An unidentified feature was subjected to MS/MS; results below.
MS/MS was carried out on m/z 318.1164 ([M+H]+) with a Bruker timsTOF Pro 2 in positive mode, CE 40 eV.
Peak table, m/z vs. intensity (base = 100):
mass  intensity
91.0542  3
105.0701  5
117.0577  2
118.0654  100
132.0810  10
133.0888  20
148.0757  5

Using [M+H]+, the arithmetic 318.1164 - 1.0073 gives 317.1091 Da for M.
49 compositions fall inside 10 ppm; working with C17H19NO3S (+1.8 ppm; RDBE 9).
Which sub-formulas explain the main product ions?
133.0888 C9H11N+, loss of C8H9O3S
132.0810 C9H10N+, loss of C8H10O3S
118.0654 C8H8N+, loss of C9H12O3S
105.0701 C8H9+, loss of C9H11NO3S
91.0542 C7H7+, loss of C10H13NO3S; benzyl/tropylium
The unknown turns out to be 1-(2-methoxy-5-methylbenzenesulfonyl)-2-methyl-2,3-dihydro-1H-indole; its formula is C17H19NO3S and its SMILES is COc1ccc(C)cc1S(=O)(=O)N1c2ccccc2CC1C.
